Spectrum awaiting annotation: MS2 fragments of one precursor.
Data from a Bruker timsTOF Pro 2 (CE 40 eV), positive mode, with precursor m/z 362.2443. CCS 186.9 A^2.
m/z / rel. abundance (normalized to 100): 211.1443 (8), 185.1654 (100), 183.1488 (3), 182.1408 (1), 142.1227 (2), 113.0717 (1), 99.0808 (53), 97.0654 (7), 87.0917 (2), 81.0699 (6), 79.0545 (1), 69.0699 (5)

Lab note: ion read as [M+H]+, so M = 362.2443 - 1.0073 = 361.2370 Da.
10 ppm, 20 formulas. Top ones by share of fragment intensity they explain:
C13H31N9OS -0.6 ppm, 100%
C20H31N3O3 +1.3 ppm, 100%
C16H27N9O +8.8 ppm, 100%
Both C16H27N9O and C20H31N3O3 rationalize the MS/MS pattern to the same extent, and the correct formula is C20H31N3O3 (+1.3 ppm, RDBE 7).
Major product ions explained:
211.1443 C11H19N2O2+, loss of C9H13NO
185.1654 C10H21N2O+, loss of C10H11NO2
99.0808 C6H11O+, loss of C14H21N3O2
97.0654 C6H9O+, loss of C14H23N3O2
81.0699 C6H9+, loss of C14H23N3O3
Pieces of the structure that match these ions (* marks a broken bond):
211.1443 *C(=O)N1CCN(CC2CCOCC2)CC1
185.1654 *N1CCN(CC2CCOCC2)CC1
99.0808 *CC1CCOCC1
97.0654 *CC1CCOCC1
Our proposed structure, COC(CNC(=O)N1CCN(CC2CCOCC2)CC1)c1ccccc1, matches the formula C20H31N3O3.
